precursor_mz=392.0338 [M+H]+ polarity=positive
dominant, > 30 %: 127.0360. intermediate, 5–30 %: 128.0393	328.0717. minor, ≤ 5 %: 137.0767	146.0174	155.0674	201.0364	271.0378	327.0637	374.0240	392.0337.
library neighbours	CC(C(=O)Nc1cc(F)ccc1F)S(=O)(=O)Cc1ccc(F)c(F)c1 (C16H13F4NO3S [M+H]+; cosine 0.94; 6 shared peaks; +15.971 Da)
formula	C16H13ClF3NO3S
name	N-(4-chloro-2-fluorophenyl)-2-[(3,4-difluorophenyl)methanesulfonyl]propanamide
smiles	CC(C(=O)Nc1ccc(Cl)cc1F)S(=O)(=O)Cc1ccc(F)c(F)c1
instrument	Bruker timsTOF Pro 2
collision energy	20 eV
ccs	175.2
